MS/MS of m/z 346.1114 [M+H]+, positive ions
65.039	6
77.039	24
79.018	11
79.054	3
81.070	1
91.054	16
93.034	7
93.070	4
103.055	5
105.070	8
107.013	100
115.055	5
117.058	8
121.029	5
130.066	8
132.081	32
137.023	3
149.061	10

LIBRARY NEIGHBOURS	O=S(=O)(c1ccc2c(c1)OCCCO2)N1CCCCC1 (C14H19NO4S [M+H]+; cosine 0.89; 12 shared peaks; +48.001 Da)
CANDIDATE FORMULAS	C11H25ClN3O3PS (-0.4 ppm), C18H19NO4S (+1.9 ppm), C14H15N7O2S (+9.6 ppm); 75 CHNOPSFCl formulas within 10 ppm
FORMULA	C18H19NO4S
SMILES	O=S(=O)(c1ccc2c(c1)OCCCO2)N1CCc2ccccc2C1
INSTRUMENT	Bruker timsTOF Pro 2
COLLISION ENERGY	60 eV
CCS	178.5
